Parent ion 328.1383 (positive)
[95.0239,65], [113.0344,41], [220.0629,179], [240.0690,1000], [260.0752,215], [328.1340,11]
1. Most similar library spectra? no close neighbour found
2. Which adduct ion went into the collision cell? [M+H]+
3. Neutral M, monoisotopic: 327.1307
4. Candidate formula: C14H16F3N5O
5. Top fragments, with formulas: 260.0752 C9H9F3N5O+, 240.0690 C9H8F2N5O+, 220.0629 C9H7FN5O+, 95.0239 C4H3N2O+
6. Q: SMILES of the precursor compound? Cn1cc(NC(=O)c2ccnn2C2CCCC2)c(C(F)(F)F)n1
7. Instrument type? Orbitrap ID-X
8. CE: NCE 20
